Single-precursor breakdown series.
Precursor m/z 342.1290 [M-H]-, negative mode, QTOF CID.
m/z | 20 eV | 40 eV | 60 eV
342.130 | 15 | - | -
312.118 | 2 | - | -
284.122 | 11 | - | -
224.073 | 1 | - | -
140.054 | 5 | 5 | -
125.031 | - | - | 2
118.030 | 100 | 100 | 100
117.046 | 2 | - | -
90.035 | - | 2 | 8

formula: C18H21N3O2S
smiles: CC(NC(=O)COc1ccc(C#N)cc1)c1nc(C(C)(C)C)cs1
